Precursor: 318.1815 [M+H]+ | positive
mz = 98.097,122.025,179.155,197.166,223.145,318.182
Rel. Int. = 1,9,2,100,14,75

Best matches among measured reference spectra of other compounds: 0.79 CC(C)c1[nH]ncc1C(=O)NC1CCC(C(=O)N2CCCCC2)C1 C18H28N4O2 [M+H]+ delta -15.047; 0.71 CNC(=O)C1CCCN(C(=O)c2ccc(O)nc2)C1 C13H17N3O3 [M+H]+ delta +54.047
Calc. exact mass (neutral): 317.1739
Formula: C17H23N3O3
Label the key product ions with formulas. 223.145 C12H19N2O2+; 197.166 C11H21N2O+; 122.025 C6H4NO2+
Structure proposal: C1CCC(=O)N(CC2CCN(C(=O)c3ccc(O)nc3)CC2)C1
Instrument: Bruker timsTOF Pro 2
Collision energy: 20 eV
CCS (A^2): 173.6
